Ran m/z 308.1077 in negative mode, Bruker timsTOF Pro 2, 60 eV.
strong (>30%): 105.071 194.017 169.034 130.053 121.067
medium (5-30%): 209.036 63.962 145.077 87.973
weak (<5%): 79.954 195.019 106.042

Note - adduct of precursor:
[M-H]-
Give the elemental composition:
C14H19N3O3S
Structure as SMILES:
CCc1ccc(S(=O)(=O)Nc2noc(C(C)(C)C)n2)cc1
What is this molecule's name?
N-(5-tert-butyl-1,2,4-oxadiazol-3-yl)-4-ethylbenzene-1-sulfonamide
